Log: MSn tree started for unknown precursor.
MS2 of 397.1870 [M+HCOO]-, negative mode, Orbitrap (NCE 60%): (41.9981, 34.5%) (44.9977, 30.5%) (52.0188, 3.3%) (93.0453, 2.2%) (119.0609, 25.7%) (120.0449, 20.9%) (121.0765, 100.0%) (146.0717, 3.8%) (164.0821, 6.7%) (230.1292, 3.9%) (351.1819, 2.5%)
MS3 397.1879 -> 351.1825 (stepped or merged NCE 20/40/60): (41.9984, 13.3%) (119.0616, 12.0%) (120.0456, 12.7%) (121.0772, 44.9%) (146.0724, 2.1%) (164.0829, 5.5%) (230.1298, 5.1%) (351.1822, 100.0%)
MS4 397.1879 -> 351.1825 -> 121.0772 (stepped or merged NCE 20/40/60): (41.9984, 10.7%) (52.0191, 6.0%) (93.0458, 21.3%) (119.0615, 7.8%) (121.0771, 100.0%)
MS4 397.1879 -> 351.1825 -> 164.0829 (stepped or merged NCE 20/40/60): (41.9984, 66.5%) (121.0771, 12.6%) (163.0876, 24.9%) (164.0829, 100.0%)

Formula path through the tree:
C21H25N4O4- -(CH2O2)-> C20H23N4O2- -(C13H14N2O2)-> C7H9N2-
C21H25N4O4- -(CH2O2)-> C20H23N4O2- -(C12H13NO)-> C8H10N3O-
Formula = C20H24N4O2
Smiles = O=C(NC1CCCN(C(=O)c2ccccc2)C1)c1n[nH]c2c1CCCC2
